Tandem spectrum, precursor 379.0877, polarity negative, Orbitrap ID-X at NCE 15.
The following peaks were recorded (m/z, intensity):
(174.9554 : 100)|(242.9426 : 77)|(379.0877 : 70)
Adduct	[M+Cl]-
Candidate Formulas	C19H21O4P (+1.6 ppm), C12H25ClN2O5S (+3.0 ppm), C18H20N2O3S (-3.4 ppm), C9H22FN6O3PS (-3.7 ppm), C16H19F3N2OS (+3.7 ppm); 41 CHNOPSFCl formulas within 5 ppm
Formula	C18H20N2O3S
